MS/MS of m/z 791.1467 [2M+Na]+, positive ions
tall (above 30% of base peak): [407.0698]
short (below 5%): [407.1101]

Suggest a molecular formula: C19H14ClFN4O2
Which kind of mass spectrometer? Bruker timsTOF Pro 2
Which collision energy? 40 eV
Collision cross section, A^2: 258.2
